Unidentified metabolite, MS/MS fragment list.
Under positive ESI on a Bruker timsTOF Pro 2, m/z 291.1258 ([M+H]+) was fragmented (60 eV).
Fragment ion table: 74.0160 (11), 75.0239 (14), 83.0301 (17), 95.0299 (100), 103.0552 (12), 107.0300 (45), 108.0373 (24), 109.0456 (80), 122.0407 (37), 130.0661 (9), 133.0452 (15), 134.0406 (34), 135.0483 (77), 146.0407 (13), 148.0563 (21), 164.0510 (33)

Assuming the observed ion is [M+H]+, M is 291.1258 - 1.0073 = 290.1185 Da.
10 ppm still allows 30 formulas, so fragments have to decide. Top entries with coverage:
C11H16F2N4O3 -1.8 ppm, 77%
C14H15FN4O2 +2.1 ppm, 100%
C9H16ClFN8 +5.1 ppm, 83%
C14H15FN4O2 accounts for the largest share of fragment intensity and is selected (+2.1 ppm, RDBE 9).
Diagnostic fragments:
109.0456 C7H6F+, loss of C7H10N4O2; fluorobenzyl
95.0299 C6H4F+, loss of C8H12N4O2
Taken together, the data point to CC1COCCN1C(=O)c1cn(-c2ccc(F)cc2)nn1 (C14H15FN4O2).
